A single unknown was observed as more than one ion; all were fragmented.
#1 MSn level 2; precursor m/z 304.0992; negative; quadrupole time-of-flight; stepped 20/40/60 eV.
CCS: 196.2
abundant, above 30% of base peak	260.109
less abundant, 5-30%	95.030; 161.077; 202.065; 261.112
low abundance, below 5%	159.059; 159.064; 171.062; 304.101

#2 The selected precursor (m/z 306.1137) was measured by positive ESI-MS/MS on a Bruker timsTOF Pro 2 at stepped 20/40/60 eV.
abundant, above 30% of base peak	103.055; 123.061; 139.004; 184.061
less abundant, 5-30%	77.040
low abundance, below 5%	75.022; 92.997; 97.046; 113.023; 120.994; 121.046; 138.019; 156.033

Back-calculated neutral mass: 305.1065 from 304.0992 as [M-H]-; 305.1064 from 306.1137 as [M+H]+.
{"formula": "C16H16FNO4", "fragments": "from the [M-H]- precursor, 260.109 C15H15FNO2-, 95.030 C6H4F-", "smiles": "Fc1ccc(C(C)N(CC)C(=O)c2cc(C(=O)O)co2)cc1"}
